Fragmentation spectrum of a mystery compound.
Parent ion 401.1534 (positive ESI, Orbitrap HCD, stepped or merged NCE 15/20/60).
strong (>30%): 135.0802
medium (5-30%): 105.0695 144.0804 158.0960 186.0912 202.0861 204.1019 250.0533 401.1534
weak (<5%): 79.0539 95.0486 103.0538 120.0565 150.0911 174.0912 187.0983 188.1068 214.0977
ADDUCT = [M+H]+
FORMULA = C21H24N2O4S
SMILES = COc1ccccc1CCNS(=O)(=O)c1cc2c3c(c1)CCC(=O)N3CCC2
